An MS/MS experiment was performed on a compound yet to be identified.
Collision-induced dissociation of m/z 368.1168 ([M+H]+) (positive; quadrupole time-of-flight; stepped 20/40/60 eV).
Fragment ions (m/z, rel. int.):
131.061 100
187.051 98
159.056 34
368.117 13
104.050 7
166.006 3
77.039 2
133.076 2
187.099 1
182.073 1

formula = C20H18ClN3O2
smiles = c12cc(Cl)ccc1N(C(=O)Cn1c(=O)cnc3ccccc31)CCCC2
